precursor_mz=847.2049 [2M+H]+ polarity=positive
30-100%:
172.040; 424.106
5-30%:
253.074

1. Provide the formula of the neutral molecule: C18H16F3N5O2S
2. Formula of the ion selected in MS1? C36H33F6N10O4S2+
3. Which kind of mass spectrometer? Bruker timsTOF Pro 2
4. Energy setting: 40 eV
5. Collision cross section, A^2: 252.2
